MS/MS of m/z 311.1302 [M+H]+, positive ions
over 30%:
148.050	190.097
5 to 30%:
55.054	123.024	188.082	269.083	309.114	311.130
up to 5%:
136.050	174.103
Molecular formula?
C17H15FN4O
Formula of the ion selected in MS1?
C17H16FN4O+
Major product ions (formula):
269.083 C14H10FN4O+, 148.050 C7H6N3O+, 55.054 C4H7+
What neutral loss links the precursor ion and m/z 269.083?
C3H6
Which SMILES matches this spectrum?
Fc1ccccc1-c1nc(-c2ccnc(N3CCCC3)c2)no1
Which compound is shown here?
4-[5-(2-FLUOROPHENYL)-1,2,4-OXADIAZOL-3-YL]-2-(PYRROLIDIN-1-YL)PYRIDINE
MS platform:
Orbitrap ID-X
Which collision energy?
60% (normalized)
